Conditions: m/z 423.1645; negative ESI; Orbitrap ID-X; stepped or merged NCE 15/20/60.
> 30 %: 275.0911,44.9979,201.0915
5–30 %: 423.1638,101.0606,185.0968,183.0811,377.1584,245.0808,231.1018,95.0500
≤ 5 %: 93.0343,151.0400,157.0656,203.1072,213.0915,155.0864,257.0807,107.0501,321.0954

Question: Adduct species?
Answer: [M+HCOO]-
Question: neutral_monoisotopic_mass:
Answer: 378.1679
Question: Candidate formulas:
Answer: C16H22N6O5 (+3.0 ppm), C20H26O7 (-4.1 ppm), C16H30N2O4S2 (+4.2 ppm); 43 CHNOPSFCl formulas within 5 ppm
Question: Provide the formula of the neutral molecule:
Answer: C20H26O7
Question: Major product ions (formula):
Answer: 377.1584 C20H25O7-, 275.0911 C15H15O5-, 245.0808 C14H13O4-, 231.1018 C14H15O3-, 201.0915 C13H13O2-, 185.0968 C13H13O-, 101.0606 C5H9O2-, 44.9979 CHO2-
Question: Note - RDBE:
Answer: 8
Question: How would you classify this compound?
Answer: Terpene lactones
Question: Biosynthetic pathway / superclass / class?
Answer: Terpenoids / Sesquiterpenoids / Germacrane sesquiterpenoids
Question: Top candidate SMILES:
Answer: C=C1C(=O)OC2C=C(CO)CCC=C(C=O)C(O)C(OC(=O)C(C)CC)C12
Question: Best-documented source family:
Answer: Asteraceae
